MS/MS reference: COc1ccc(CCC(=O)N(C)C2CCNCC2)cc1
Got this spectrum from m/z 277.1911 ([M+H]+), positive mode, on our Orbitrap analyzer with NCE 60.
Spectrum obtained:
42.0337 12
55.0540 70
56.0492 61
67.0539 7
82.0648 3
84.0804 100
91.0539 2
115.1227 3
121.0644 87
